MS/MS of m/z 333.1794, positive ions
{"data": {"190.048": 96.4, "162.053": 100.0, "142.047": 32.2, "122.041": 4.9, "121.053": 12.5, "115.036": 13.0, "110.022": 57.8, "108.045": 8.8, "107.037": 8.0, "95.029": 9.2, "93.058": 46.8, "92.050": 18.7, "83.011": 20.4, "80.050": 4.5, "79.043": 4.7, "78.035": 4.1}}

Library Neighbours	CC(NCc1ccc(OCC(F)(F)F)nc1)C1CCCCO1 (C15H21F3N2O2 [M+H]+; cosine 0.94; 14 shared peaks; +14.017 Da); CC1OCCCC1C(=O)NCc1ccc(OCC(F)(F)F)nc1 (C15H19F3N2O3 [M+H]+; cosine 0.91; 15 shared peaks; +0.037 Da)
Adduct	[M+H]+
Neutral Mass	332.1712
Candidate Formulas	C19H25FN2S (-0.4 ppm), C13H24F4N2O3 (-0.5 ppm), C16H23F3N2O2 (+2.9 ppm), C11H21F5N6 (-8.0 ppm); 36 CHNOPSFCl formulas within 10 ppm
Formula	C16H23F3N2O2
Groups	secondary amine; pyridine; trifluoromethyl
Smiles	CC1(C)CC(NCc2ccc(OCC(F)(F)F)nc2)C(C)(C)O1
Instrument	Bruker timsTOF Pro 2
Collision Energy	60 eV
Ccs	181.8
